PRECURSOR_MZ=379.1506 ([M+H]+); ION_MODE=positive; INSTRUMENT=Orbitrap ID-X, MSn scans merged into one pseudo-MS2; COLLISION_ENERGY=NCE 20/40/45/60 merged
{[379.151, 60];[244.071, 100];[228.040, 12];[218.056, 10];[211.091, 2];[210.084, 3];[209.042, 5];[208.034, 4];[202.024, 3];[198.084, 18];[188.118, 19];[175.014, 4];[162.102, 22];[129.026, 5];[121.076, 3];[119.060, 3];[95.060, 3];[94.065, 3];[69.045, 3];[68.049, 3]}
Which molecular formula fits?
C17H20F2N6S
If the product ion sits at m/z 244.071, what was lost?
C7H9N3
Report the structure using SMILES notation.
CSc1nc(C(F)F)cc(N2CCN(c3ccnc(C4CC4)n3)CC2)n1
